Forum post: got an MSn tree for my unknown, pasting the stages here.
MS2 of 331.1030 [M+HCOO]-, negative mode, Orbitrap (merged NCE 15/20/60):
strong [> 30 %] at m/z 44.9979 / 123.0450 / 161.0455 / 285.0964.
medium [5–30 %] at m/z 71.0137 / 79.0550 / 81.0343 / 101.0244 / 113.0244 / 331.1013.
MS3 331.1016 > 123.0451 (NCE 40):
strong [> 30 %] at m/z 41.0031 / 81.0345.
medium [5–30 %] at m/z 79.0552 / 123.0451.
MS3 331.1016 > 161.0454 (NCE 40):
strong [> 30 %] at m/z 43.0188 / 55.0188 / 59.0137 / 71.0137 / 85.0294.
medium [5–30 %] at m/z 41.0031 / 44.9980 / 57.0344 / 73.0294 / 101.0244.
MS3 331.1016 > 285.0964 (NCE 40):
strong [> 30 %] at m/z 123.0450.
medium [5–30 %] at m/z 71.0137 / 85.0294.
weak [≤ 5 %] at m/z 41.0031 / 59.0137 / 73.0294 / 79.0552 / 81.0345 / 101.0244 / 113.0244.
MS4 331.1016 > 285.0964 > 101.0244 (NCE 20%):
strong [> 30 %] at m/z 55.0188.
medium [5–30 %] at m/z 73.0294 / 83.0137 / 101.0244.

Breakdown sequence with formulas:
C14H19O9- -(C7H12O7)-> C7H7O2-
C14H19O9- -(C8H10O4)-> C6H9O5-
C14H19O9- -(CH2O2)-> C13H17O7- -(C9H12O4)-> C4H5O3-
1. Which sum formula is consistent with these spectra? C13H18O7
2. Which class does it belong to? Organooxygen compounds / Carbohydrates and carbohydrate conjugates
3. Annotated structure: Cc1cc(O)cc(OC2OC(CO)C(O)C(O)C2O)c1
4. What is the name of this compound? Orcinol glucoside
5. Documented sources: Molineria capitulata, Helichrysum arenarium, Curculigo orchioides, Curculigo breviscapa
